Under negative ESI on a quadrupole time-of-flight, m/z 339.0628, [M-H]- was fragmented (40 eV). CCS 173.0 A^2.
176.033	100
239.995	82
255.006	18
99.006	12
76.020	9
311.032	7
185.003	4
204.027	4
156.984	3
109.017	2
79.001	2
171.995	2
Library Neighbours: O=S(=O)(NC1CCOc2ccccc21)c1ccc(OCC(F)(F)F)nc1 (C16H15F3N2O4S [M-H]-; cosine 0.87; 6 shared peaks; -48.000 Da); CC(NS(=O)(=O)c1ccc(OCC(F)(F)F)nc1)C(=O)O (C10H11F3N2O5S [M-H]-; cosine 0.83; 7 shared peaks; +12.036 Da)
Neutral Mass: 340.0705
Formula: C12H15F3N2O4S
Precursor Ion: C12H14F3N2O4S-
Groups: alcohol, sulfonamide, pyridine, trifluoromethyl
Smiles: c1nc(OCC(F)(F)F)ccc1S(=O)(=O)NC1(CO)CCC1
